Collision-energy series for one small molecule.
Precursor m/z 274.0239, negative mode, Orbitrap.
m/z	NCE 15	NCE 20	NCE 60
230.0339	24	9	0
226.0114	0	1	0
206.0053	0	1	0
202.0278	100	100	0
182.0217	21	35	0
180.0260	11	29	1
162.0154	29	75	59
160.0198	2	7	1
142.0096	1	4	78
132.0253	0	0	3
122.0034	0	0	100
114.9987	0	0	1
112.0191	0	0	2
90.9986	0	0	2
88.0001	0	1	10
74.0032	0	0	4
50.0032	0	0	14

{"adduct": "[M-H]-", "fragments": "230.0339 C9H4F4N3-", "formula": "C10H5F4N3O2", "smiles": "O=C(O)c1nnn(-c2ccc(F)cc2)c1C(F)(F)F", "name": "1-(4-fluorophenyl)-5-(trifluoromethyl)-1H-1,2,3-triazole-4-carboxylic acid"}
